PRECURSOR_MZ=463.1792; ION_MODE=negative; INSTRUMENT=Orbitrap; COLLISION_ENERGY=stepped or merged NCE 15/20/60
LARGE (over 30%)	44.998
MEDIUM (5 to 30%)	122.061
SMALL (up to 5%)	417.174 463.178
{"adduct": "[M+HCOO]-", "formula": "C21H24F2N4O3", "fragments": "417.174 C21H23F2N4O3-, 122.061 C7H8NO-", "smiles": "O=C(NCc1noc2c1CCCC2)NC1CCCN(Cc2ccc(F)cc2F)C1=O"}
